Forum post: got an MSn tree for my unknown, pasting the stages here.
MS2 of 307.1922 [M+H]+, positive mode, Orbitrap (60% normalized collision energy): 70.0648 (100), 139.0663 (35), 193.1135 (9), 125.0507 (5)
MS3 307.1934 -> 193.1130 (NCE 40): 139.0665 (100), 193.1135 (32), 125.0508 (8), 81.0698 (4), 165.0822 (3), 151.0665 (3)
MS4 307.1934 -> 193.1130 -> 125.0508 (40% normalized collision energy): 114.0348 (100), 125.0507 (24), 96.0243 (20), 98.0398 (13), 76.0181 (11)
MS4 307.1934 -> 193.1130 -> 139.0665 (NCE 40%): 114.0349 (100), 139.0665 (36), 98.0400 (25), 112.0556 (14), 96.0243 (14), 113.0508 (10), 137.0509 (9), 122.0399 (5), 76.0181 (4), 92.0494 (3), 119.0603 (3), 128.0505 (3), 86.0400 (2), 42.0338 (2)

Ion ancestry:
C16H24FN4O+ -(C5H10N2O)-> C11H14FN2+ -(C5H8)-> C6H6FN2+
C16H24FN4O+ -(C5H10N2O)-> C11H14FN2+ -(C4H6)-> C7H8FN2+
Q: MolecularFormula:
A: C16H23FN4O
Q: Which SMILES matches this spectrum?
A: O=C(NCC1CCCN(c2ccc(F)cn2)C1)C1CCCN1
